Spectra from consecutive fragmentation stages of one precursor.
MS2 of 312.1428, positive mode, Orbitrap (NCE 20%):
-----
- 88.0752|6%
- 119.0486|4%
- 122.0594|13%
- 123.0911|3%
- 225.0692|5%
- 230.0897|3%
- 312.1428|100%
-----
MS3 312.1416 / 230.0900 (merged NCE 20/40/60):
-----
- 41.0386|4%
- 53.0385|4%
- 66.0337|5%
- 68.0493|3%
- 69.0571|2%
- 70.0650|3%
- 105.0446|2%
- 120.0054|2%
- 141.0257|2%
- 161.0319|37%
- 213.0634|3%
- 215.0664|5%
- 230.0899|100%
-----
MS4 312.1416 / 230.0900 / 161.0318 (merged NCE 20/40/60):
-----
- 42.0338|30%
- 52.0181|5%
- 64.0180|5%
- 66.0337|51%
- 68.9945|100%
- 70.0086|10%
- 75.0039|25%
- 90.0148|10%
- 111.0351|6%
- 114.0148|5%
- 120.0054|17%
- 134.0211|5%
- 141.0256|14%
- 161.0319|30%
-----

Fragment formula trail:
C14H17F3N5+, minus C4H6N2 gives C10H11F3N3+, minus C4H7N gives C6H4F3N2+
Q: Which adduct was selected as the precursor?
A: [M+H]+
Q: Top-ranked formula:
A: C14H16F3N5
Q: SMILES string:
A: n1(CC2CN(c3cc(C(F)(F)F)nc(C)n3)C2)ccnc1C
